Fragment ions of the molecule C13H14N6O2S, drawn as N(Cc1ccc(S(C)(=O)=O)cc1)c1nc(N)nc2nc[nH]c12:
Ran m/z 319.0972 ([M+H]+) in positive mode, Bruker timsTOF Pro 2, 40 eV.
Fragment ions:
# tall
107.0498
# medium
150.0652, 240.1122 [C12H12N6+]
# short
77.0393 [C6H5+], 319.0976 [C13H15N6O2S+]
